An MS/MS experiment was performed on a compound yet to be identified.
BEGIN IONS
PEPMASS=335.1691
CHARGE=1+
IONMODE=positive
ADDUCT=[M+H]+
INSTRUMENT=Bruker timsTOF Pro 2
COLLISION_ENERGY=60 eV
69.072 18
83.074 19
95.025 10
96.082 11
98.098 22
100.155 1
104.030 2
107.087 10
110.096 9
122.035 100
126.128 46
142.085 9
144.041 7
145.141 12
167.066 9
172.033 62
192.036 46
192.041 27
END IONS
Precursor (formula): C14H22F3N4O2+. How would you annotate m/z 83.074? C5H9N+. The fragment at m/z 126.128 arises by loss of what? C6H6F3N3O2. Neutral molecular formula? C14H21F3N4O2. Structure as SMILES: CCC1(CO)CCCN(C(=O)Nc2ccn(CC(F)(F)F)n2)C1.
